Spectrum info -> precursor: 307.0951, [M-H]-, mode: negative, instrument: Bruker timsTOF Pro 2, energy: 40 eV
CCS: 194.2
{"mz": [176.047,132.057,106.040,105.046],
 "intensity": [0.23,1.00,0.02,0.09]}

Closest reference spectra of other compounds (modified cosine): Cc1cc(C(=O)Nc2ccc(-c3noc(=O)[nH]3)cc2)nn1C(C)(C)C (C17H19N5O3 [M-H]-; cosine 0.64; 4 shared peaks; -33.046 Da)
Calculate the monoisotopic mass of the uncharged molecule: 308.1022
Formulas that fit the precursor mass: C15H12N6O2 (+0.7 ppm), C20H14F2O (+3.6 ppm), C17H18F2OS (-7.4 ppm), C9H20ClF3N4S (-8.3 ppm); 54 CHNOPSFCl formulas within 10 ppm
Formula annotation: C15H12N6O2
Please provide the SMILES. Cn1cnc2cc(C(=O)OCc3ccc4[nH]nnc4c3)cnc21
Identity: (1H-1,2,3-benzotriazol-5-yl)methyl 3-methyl-3H-imidazo[4,5-b]pyridine-6-carboxylate
